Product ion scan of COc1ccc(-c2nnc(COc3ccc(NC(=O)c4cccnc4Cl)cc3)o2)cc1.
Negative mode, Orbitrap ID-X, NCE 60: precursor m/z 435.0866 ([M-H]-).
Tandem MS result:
mz_values: [134.024,246.019,210.043]
intensity_values: [1.00,0.14,0.09]
